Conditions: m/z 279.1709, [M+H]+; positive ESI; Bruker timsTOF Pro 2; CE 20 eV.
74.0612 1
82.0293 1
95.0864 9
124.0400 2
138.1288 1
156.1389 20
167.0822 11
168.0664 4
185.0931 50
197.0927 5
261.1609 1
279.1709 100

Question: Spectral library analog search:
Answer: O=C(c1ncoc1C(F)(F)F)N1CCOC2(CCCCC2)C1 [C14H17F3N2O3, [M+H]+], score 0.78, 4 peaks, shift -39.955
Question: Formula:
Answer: C15H22N2O3
Question: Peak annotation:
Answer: 185.0931 C8H13N2O3+; 167.0822 C8H11N2O2+; 156.1389 C9H18NO+
Question: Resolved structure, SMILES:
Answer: Cc1cc(CC(=O)N2CCOC3(CCCCC3)C2)on1
